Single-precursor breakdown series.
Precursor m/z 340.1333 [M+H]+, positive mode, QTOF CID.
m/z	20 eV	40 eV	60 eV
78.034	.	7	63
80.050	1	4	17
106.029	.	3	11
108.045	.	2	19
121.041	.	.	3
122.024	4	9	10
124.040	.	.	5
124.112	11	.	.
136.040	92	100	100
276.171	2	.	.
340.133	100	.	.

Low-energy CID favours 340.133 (C15H22N3O4S+), whereas high-energy CID favours 136.040 (C7H6NO2+).
Fragments: 136.040 C7H6NO2+, 108.045 C6H6NO+, 106.029 C6H4NO+, 80.050 C5H6N+, 78.034 C5H4N+
Formula: C15H21N3O4S
Smiles: COc1ncccc1C(=O)N1CC(S(=O)(=O)NC2CCCC2)C1
